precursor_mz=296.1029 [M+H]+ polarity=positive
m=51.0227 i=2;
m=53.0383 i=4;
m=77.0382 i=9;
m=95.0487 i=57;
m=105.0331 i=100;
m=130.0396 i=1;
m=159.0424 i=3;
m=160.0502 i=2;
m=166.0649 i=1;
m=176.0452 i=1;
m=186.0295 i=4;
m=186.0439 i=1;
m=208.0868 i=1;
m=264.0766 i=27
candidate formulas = C16H13N3O3 (-0.2 ppm), C12H17F3NO2P (+2.5 ppm), C11H13F4N3O2 (+4.2 ppm); 19 CHNOPSFCl formulas within 5 ppm
formula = C16H13N3O3
precursor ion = C16H14N3O3+
fragments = 264.0766 C15H10N3O2+, 186.0295 C9H4N3O2+, 105.0331 C7H5O+, 77.0382 C6H5+
class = Benzophenones
smiles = COC(=O)Nc1nc2ccc(C(=O)c3ccccc3)cc2[nH]1
name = mebendazole
instrument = Orbitrap ID-X
collision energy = NCE 60
